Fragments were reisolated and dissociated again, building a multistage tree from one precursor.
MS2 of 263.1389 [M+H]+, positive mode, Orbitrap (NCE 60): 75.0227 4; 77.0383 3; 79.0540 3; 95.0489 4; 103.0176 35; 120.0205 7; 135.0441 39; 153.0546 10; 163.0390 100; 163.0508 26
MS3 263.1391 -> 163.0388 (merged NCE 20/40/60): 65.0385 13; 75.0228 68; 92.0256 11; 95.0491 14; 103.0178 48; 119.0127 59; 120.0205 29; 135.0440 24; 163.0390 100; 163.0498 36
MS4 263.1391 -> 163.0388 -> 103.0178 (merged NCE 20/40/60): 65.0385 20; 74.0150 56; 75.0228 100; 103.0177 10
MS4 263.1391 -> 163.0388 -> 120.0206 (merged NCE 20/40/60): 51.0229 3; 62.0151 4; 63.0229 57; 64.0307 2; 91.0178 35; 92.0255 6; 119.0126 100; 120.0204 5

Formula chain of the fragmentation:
C14H19N2O3+ -(C5H12N2)-> C9H7O3+ -(C2H4O2)-> C7H3O+
C14H19N2O3+ -(C5H12N2)-> C9H7O3+ -(C2H3O)-> C7H4O2+
1. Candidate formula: C14H18N2O3
2. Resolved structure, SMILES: COC(=O)c1ccc(C(=O)N2CCC(N)CC2)cc1
